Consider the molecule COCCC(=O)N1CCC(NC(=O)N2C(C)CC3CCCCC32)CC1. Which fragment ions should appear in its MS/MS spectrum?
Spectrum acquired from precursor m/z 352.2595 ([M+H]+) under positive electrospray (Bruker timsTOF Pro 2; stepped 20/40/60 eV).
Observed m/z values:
[352.2603,302] "C19H34N3O3+"
[213.1240,52] "C10H17N2O3+"
[181.0976,22] "C9H13N2O2+"
[169.1343,92] "C9H17N2O+"
[166.1233,999] "C10H16NO+"
[140.1438,73] "C9H18N+"
[123.1175,208] "C9H15+"
[123.0812,30] "C8H11O+"
[95.0859,59] "C7H11+"
[81.0702,505] "C6H9+"
[79.0545,73] "C6H7+"
[67.0547,69] "C5H7+"
